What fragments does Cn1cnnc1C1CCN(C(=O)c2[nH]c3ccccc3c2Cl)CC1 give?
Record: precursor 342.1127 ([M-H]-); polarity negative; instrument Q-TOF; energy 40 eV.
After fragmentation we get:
[149.005,9] [C8H4ClN-]
[150.012,100] [C8H5ClN-]
[164.028,13]
[286.074,3]
[286.078,3]
[342.113,68] [C17H17ClN5O-]
